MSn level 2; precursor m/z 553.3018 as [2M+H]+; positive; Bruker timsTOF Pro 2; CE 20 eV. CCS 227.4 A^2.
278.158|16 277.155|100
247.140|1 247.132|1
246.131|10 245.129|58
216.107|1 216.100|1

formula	C15H20N2O3
smiles	COCc1ccccc1CNC(=O)C1(C)CNC(=O)C1
